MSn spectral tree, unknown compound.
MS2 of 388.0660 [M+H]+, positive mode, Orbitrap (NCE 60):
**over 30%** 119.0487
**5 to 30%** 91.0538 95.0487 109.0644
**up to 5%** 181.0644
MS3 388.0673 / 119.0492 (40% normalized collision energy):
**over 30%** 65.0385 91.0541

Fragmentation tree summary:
C19H18NO4S2+, minus C11H11NO3S2 gives C8H7O+
1. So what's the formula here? C19H17NO4S2
2. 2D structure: COc1ccc(N(C(=O)c2ccccc2C)S(=O)(=O)c2cccs2)cc1
3. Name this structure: N-(4-methoxyphenyl)-N-(2-methylbenzoyl)-2-thiophenesulfonamide
